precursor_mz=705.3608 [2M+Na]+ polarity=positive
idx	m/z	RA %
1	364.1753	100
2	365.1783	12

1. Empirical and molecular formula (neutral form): C18H23N5O2
2. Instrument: Bruker timsTOF Pro 2
3. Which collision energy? 40 eV
4. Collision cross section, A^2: 275.4
